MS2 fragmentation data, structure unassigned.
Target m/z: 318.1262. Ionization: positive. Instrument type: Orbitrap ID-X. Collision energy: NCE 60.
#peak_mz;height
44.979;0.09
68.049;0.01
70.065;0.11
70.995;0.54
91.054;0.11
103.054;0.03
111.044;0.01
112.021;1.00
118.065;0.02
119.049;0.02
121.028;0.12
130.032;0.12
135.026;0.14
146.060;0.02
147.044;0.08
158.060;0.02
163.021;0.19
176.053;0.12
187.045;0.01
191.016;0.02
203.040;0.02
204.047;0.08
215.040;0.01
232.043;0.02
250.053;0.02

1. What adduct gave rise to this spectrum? [M+H]+
2. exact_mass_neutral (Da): 317.1198
3. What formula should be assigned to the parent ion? C16H20N3O2S+
4. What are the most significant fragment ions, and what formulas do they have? 130.032 C5H8NOS+, 121.028 C7H5O2+, 112.021 C5H6NS+
5. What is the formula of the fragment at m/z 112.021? C5H6NS+
6. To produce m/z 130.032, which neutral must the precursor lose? C11H12N2O
7. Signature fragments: 70.065 = pyrrolinium (proline/pyrrolidine immonium)
8. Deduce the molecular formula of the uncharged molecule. C16H19N3O2S
9. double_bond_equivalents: 9
10. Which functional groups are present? amide, secondary amine, benzene ring, pyrrolidine, thiazole
11. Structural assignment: Cc1nc(COc2cccc(C(=O)NC3CCNC3)c2)cs1
